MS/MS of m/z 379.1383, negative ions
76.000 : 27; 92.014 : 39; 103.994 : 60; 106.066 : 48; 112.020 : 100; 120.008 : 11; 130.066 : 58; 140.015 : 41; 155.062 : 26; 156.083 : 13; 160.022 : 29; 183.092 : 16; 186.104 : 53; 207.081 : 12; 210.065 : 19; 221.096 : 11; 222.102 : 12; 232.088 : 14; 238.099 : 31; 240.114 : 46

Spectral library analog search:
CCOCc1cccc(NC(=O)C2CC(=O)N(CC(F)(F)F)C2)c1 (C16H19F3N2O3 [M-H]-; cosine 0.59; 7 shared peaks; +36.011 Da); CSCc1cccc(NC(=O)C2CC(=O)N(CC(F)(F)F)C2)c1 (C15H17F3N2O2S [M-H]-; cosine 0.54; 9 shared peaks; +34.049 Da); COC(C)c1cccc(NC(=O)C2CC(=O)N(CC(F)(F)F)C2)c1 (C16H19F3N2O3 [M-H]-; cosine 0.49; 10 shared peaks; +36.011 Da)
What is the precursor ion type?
[M-H]-
What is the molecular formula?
C18H19F3N4O2
RDBE:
10
Structure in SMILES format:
C(=O)(Nc1cc(C)nn1-c1ccc(C)cc1)C1CC(=O)N(CC(F)(F)F)C1
MS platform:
Bruker timsTOF Pro 2
Energy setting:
60 eV
CCS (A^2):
202.1
